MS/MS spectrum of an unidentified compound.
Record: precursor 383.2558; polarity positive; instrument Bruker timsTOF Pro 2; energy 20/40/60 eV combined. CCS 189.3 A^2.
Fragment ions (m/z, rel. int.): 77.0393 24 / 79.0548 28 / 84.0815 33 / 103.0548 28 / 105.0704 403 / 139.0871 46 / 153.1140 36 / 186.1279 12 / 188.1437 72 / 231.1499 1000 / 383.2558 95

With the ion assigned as [M+H]+, the free molecule has mass 383.2558 - 1.0073 = 382.2485.
Candidate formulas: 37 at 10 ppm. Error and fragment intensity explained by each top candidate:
C21H30N6O +1.1 ppm, 100%
C18H31FN6O2 -1.9 ppm, 100%
C19H35N4O2P -3.2 ppm, 100%
C18H34N6OS -7.7 ppm, 100%
C21H35FN2OS +8.1 ppm, 100%
Fragment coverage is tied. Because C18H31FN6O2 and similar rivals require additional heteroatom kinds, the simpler C21H30N6O is chosen (+1.1 ppm; RDBE 10).
Major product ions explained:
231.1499 C14H19N2O+, loss of C7H12N4
188.1437 C13H18N+, loss of C8H13N5O
153.1140 C7H13N4+, loss of C14H18N2O
139.0871 C7H11N2O+, loss of C14H20N4
105.0704 C8H9+, loss of C13H22N6O
84.0815 C5H10N+, loss of C16H21N5O; tetrahydropyridinium (piperidine type)
Suggested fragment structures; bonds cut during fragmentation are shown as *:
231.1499 *C(=O)NC1CCN(CCc2ccccc2)CC1
188.1437 *C1CCN(CCc2ccccc2)CC1
153.1140 *N1CCCC(n2cncn2)C1
139.0871 *CN1CCC(NC(*)=O)CC1
This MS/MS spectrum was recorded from O=C(NC1CCN(CCc2ccccc2)CC1)N1CCCC(n2cncn2)C1, which has the formula C21H30N6O.
Positional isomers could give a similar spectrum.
